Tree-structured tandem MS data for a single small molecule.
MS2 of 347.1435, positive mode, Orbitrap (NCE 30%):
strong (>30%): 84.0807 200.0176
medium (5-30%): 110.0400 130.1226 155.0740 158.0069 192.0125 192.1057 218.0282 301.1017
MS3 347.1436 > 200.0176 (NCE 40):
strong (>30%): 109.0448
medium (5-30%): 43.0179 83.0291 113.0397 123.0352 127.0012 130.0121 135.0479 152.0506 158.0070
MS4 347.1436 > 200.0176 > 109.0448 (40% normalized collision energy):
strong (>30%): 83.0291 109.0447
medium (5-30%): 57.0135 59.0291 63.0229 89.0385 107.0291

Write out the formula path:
C15H24FN2O4S+ -(C7H17NO2)-> C8H7FNO2S+ -(CHNO2S)-> C7H6F+
Q: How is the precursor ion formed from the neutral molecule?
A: [M+H]+
Q: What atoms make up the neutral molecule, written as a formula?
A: C15H23FN2O4S
Q: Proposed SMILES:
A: O=S(=O)(c1cc(F)ccc1NCCO)N1CCCC(OCC)C1
